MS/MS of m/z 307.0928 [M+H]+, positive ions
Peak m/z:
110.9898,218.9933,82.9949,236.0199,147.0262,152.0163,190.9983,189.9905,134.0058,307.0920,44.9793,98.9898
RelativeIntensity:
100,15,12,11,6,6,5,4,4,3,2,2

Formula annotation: C15H18N2OS2. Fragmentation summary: 236.0199 C11H10NOS2+; 218.9933 C11H7OS2+; 147.0262 C9H7S+; 110.9898 C5H3OS+; 82.9949 C4H3S+. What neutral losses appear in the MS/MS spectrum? C4H9N (pyrrolidine) to 236.0199. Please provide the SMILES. O=C(NCC(c1ccsc1)N1CCCC1)c1cccs1. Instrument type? Orbitrap ID-X, MSn scans merged into one pseudo-MS2. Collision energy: merged NCE 20/30/40/60.
